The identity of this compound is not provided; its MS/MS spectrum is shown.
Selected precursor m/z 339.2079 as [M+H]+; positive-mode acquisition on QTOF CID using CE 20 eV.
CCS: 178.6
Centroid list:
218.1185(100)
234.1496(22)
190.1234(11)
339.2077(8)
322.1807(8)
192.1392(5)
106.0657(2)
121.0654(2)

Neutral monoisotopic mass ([M+H]+): 339.2079 - 1.0073 = 338.2006 Da
Note: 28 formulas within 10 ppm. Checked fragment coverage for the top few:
C18H27FN2O3 +0.2 ppm, 95%
C21H26N2O2 +3.5 ppm, 100%
C11H24F2N8O2 +4.7 ppm, 98%
Fragment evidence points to C21H26N2O2; deviation +3.5 ppm, 10 rings plus double bonds.
Top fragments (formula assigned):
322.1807 C21H24NO2+, loss of ammonia (H3N)
234.1496 C14H20NO2+, loss of C7H7N
218.1185 C13H16NO2+, loss of C8H11N
192.1392 C12H18NO+, loss of C9H9NO
190.1234 C12H16NO+, loss of C9H11NO
Fragment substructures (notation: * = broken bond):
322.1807 *C(CC(=O)N1CCCC1Cc1ccccc1OC)c1ccccc1
234.1496 *CC(=O)N1CCCC1Cc1ccccc1OC
218.1185 *C(=O)N1CCCC1Cc1ccccc1OC
192.1392 *N1CCCC1Cc1ccccc1OC
Note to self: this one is COc1ccccc1CC1CCCN1C(=O)CC(N)c1ccccc1, C21H26N2O2.
